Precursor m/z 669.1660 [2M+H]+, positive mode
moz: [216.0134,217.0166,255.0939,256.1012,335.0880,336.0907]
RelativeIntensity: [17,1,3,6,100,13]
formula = C16H15FN2O3S
instrument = Bruker timsTOF Pro 2
collision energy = stepped 20/40/60 eV
ccs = 232.0
